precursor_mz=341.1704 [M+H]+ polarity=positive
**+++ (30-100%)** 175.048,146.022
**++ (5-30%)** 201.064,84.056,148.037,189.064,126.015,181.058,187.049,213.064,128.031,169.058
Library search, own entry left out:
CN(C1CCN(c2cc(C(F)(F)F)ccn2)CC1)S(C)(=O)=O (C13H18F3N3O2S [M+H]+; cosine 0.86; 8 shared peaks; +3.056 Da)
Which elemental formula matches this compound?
C15H19F3N6
Identify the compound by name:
N-[(1-methyl-1H-1,2,3-triazol-5-yl)methyl]-1-[5-(trifluoromethyl)pyridin-2-yl]piperidin-4-amine
In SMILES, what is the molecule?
C1CN(c2ccc(C(F)(F)F)cn2)CCC1NCc1cnnn1C
Instrument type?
Bruker timsTOF Pro 2
CE:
60 eV
CCS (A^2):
169.7
